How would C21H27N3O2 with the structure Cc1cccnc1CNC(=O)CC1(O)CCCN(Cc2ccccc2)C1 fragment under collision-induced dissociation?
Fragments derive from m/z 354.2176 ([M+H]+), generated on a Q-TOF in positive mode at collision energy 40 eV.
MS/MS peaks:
DOMINANT, >30% | 91.0547 186.1284
INTERMEDIATE, 5-30% | 106.0660 123.0686 123.0926 214.1237 229.1341
MINOR, <5% | 149.0720 188.1443 336.2078
Collision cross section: 189.6
